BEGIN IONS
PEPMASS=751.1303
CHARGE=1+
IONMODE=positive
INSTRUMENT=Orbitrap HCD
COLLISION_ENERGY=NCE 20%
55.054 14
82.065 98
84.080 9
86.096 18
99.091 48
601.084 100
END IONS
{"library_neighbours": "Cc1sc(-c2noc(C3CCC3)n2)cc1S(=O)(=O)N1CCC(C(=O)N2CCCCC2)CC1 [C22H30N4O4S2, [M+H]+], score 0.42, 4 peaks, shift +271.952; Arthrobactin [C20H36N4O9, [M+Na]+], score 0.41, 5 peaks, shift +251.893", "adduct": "[M+H]+", "neutral_mass": "750.1228", "formula": "C33H31Cl2F3N6O3S2", "diagnostic_ions": "84.080 = tetrahydropyridinium (piperidine type)", "smiles": "O=C(NN1CCCCC1)c1nn(-c2ccc(Cl)cc2Cl)c(-c2ccc(C#Cc3ccc(C(F)(F)F)cc3)s2)c1CNS(=O)(=O)N1CCCC1", "name": "CB1-IN-1"}
